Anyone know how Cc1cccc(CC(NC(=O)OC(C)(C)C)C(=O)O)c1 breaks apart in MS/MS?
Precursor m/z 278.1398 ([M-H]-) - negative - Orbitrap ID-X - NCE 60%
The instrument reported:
mass  Abund
41.9980  100
105.0703  52
117.0703  39
161.0598  9
132.0810  2
